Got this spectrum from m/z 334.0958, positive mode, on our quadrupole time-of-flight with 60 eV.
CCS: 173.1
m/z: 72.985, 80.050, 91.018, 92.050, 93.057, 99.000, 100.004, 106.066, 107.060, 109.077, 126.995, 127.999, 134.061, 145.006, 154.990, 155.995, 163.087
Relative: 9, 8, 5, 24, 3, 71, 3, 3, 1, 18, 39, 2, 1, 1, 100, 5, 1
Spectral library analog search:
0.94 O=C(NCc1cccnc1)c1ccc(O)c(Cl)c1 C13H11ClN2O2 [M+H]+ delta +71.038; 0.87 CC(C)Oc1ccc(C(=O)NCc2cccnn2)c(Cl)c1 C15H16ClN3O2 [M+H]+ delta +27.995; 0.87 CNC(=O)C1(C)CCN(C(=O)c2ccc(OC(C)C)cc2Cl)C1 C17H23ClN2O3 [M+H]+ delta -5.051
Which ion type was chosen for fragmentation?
[M+H]+
Candidate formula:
C16H16ClN3O3
Main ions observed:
154.990 C7H4ClO2+; 126.995 C6H4ClO+; 109.077 C6H9N2+; 99.000 C5H4Cl+; 92.050 C6H6N+; 91.018 C6H3O+; 80.050 C5H6N+
Chemical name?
3-[(3-chloro-4-hydroxyphenyl)formamido]-N-[(pyridin-3-yl)methyl]propanamide
Suggested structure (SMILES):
O=C(CCNC(=O)c1ccc(O)c(Cl)c1)NCc1cccnc1
